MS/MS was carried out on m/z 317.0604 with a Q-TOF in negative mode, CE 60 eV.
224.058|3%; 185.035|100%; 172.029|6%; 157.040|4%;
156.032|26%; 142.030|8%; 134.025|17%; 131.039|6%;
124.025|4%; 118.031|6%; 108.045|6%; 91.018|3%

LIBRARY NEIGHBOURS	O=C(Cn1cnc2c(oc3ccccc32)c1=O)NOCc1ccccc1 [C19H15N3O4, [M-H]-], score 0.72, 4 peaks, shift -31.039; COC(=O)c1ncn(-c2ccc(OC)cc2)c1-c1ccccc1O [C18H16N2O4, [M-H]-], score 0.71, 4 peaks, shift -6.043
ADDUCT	[M-H]-
CANDIDATE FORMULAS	C15H14N2O4S (+0.8 ppm), C8H11F5N6S (-2.9 ppm), C16H7FN6O (+3.6 ppm); 80 CHNOPSFCl formulas within 10 ppm
FORMULA	C15H14N2O4S
FRAGMENTS	134.025 C7H4NO2-; 131.039 C8H5NO-; 118.031 C7H4NO-; 108.045 C6H6NO-; 91.018 C6H3O-
GROUPS	carboxylic acid; amide; benzene ring; thiazole
SMILES	O=C(O)COc1cccc(NC(=O)c2csc(C3CC3)n2)c1
